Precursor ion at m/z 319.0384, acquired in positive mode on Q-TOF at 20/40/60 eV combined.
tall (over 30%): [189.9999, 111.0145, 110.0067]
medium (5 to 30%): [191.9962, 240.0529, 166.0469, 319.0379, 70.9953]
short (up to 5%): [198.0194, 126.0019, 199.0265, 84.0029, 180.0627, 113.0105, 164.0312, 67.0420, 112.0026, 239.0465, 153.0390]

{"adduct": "[M+H]+", "neutral_mass": "318.0308", "formula": "C12H12F2N2O2S2", "precursor_ion": "C12H13F2N2O2S2+", "smiles": "CS(=O)(=O)Cc1nc(CNc2ccc(F)c(F)c2)cs1"}
